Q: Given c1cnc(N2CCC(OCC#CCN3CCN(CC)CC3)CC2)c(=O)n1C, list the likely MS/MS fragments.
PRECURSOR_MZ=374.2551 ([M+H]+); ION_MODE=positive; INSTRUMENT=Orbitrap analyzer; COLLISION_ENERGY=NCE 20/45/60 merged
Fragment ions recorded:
58.065=0.024
70.065=0.061
72.080=0.048
84.080=0.088
111.055=0.036
111.091=0.028
127.123=0.134
138.066=0.438
164.082=0.152
171.044=0.120
175.086=0.022
192.113=0.386
199.075=0.159
374.255=1.000
